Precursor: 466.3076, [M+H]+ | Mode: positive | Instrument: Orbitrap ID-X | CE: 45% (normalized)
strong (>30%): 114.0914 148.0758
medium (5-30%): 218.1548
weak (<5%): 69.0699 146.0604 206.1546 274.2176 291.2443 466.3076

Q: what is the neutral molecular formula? C28H39N3O3. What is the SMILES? CC(C)C(CN1CCC(C)(c2cccc(O)c2)C(C)C1)NC(=O)C1Cc2ccc(O)cc2CN1. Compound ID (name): JDTic.
